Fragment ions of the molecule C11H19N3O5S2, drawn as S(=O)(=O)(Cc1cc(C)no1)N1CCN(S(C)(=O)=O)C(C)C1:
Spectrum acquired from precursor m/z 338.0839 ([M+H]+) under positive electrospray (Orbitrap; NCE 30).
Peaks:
<pre>
96.0445/100 C5H6NO+;
97.0761/29 C5H9N2+;
98.0840/21 C5H10N2+;
138.0916/10;
176.0948/28;
181.0322/11;
191.0852/65 C7H15N2O2S+;
196.1447/10;
214.0979/47;
265.1088/12
</pre>
